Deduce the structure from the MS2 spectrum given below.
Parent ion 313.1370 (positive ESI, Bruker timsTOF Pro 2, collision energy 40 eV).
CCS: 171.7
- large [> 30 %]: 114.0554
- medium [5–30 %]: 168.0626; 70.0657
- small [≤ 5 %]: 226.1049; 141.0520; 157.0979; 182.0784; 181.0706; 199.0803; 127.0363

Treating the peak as [M+H]+ leaves a neutral of 313.1370 - 1.0073 = 312.1297 Da.
Accurate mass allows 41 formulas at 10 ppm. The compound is C15H18F2N2O3 (+3.8 ppm, 7 rings plus double bonds).
Annotated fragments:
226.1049 C12H14F2NO+, loss of C3H5NO2
168.0626 C9H8F2N+, loss of C6H11NO3
141.0520 C8H7F2+, loss of C7H12N2O3
114.0554 C5H8NO2+, loss of C10H11F2NO
70.0657 C4H8N+, loss of C11H11F2NO3
Assign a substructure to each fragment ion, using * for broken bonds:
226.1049 *CCN1CCOC(c2ccc(F)c(F)c2)C1
141.0520 *CC(*)c1ccc(F)c(F)c1
114.0554 *CCN1CCOC1=O
Taken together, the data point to 3-{2-[2-(3,4-difluorophenyl)morpholin-4-yl]ethyl}-1,3-oxazolidin-2-one (C15H18F2N2O3; O=C1OCCN1CCN1CCOC(c2ccc(F)c(F)c2)C1).
